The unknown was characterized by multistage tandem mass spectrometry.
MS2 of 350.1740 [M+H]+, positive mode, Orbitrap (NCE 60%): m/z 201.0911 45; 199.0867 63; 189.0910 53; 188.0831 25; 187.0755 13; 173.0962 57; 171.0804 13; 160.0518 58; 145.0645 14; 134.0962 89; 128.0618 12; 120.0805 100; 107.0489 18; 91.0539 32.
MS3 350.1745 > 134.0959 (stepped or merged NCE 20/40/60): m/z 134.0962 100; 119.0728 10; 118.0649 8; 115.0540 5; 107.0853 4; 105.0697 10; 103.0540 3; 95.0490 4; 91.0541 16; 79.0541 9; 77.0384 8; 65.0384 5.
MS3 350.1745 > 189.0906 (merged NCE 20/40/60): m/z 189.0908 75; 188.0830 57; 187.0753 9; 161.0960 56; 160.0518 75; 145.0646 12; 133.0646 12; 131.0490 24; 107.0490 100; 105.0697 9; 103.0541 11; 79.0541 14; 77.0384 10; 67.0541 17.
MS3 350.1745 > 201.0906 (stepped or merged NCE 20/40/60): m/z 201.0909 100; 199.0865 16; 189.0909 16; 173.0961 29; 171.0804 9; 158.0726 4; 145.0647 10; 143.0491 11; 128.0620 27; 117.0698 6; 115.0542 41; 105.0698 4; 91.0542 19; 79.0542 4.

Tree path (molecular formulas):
C22H24NO3+ -(C13H12O3)-> C9H12N+
C22H24NO3+ -(C10H11NO)-> C12H13O2+
C22H24NO3+ -(C9H11NO)-> C13H13O2+
- What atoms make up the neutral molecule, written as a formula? C22H23NO3
- Translate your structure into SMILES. c1c(OCC(=O)Nc2cc(C)ccc2C)ccc2oc3c(c12)CCCC3
- Name: N-(2,5-dimethylphenyl)-2-(6,7,8,9-tetrahydrodibenzo[b,d]furan-2-yloxy)acetamide
